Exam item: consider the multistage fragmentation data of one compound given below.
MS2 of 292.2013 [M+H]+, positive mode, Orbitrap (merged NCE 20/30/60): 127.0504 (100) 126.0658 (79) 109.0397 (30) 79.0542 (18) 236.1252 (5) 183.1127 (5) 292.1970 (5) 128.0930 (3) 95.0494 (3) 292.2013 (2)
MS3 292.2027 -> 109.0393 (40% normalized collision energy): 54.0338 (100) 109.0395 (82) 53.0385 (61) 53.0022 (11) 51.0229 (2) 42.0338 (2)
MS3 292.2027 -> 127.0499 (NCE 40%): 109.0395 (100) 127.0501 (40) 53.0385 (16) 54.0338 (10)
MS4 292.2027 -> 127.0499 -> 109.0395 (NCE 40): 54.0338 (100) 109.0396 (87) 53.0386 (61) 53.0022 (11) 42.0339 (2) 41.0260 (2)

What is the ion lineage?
C16H26N3O2+ -(C11H21NO)-> C5H5N2O+
1. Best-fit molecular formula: C16H25N3O2
2. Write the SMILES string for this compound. CCC(CC)n1nc(C)cc1C(=O)NC1C=CC(CO)C1
